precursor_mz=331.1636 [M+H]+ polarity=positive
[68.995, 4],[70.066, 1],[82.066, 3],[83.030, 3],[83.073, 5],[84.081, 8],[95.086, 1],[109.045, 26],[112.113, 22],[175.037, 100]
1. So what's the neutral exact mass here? 330.1555
2. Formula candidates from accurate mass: C16H21F3N2O2 (+2.5 ppm), C14H18N8O2 (+3.2 ppm), C12H28Cl2N4O2 (-7.9 ppm), C22H19FN2 (+9.4 ppm), C15H27N2O2PS (+9.8 ppm); 47 CHNOPSFCl formulas within 10 ppm
3. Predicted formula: C16H21F3N2O2
4. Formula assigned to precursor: C16H22F3N2O2+
5. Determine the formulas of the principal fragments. 175.037 C8H6F3O+, 112.113 C7H14N+, 84.081 C5H10N+
6. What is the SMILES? CC(N)C1CCCN(C(=O)Cc2ccc(OC(F)(F)F)cc2)C1
7. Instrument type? Bruker timsTOF Pro 2
8. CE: 60 eV
9. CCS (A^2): 172.2
